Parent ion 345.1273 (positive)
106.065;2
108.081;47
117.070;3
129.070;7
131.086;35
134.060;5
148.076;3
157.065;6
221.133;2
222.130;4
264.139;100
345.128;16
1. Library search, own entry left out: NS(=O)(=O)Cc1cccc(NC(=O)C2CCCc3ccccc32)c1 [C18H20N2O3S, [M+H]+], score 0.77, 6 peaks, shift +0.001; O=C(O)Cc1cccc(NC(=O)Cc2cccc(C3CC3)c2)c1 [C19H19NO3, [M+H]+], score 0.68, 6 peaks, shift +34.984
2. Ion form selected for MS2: [M+H]+
3. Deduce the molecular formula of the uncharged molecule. C18H20N2O3S
4. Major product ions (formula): 264.139 C18H18NO+; 131.086 C10H11+; 108.081 C7H10N+
5. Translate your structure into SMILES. NS(=O)(=O)Cc1cccc(NC(=O)CC2CCc3ccccc32)c1
6. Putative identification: 2-(2,3-dihydro-1H-inden-1-yl)-N-[3-(sulfamoylmethyl)phenyl]acetamide
7. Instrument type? Bruker timsTOF Pro 2
8. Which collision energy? 20 eV
9. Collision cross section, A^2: 178.6
